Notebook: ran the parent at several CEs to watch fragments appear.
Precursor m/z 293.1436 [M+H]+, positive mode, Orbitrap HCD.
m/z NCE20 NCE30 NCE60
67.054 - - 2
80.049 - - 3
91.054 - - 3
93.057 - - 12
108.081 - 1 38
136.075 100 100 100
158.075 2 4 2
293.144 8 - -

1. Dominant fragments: 136.075 C8H10NO+; 108.081 C7H10N+; 93.057 C6H7N+
2. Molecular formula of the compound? C14H20N4OS
3. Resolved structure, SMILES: Cc1cc(C)c(CNc2nc(C(C)(C)C)ns2)c(=O)[nH]1
